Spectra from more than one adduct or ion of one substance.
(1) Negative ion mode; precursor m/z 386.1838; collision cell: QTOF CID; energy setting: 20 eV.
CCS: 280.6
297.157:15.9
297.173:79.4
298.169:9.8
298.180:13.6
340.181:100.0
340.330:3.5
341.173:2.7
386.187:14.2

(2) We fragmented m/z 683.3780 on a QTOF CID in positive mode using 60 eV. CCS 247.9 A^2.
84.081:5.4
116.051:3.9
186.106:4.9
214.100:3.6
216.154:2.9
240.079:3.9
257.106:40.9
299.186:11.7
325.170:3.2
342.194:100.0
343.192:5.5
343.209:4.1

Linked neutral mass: 341.1856 from 386.1838 as [M+HCOO]-, 341.1854 from 683.3780 as [2M+H]+
1. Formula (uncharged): C18H23N5O2
2. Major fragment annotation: from the [2M+H]+ precursor, 342.194 C18H24N5O2+; 299.186 C17H23N4O+; 116.051 C8H6N+; 84.081 C5H10N+
3. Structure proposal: C(c1cccc(-c2noc(C3(NC(N)=O)CC3)n2)c1)N1CCCCC1
